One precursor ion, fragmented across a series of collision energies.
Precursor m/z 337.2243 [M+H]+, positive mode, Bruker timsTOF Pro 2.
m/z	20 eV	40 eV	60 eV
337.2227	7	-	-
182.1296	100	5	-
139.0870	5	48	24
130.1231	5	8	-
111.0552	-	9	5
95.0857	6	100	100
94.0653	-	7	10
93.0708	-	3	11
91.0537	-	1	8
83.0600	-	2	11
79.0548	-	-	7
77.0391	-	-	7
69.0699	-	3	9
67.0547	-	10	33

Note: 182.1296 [C9H16N3O+] is the top peak at low CE, replaced by 95.0857 [C7H11+] once the energy is high.
{"fragments": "182.1296 C9H16N3O+, 139.0870 C7H11N2O+, 95.0857 C7H11+, 94.0653 C6H8N+, 93.0708 C7H9+, 83.0600 C4H7N2+, 67.0547 C5H7+", "formula": "C17H28N4O3", "name": "3-[1-(3-cyclopentyl-1,2,4-oxadiazol-5-yl)ethyl]-1-[2-(hydroxymethyl)cyclohexyl]urea", "smiles": "CC(NC(=O)NC1CCCCC1CO)c1nc(C2CCCC2)no1"}
